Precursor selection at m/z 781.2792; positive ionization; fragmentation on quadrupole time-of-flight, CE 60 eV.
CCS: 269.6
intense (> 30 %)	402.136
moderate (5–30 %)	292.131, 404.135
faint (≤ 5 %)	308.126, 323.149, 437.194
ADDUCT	[2M+Na]+
NEUTRAL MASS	379.1453
FORMULA	C19H25NO5S
SMILES	COC1CCCCCC1NC(=O)c1oc2ccccc2c1CS(C)(=O)=O
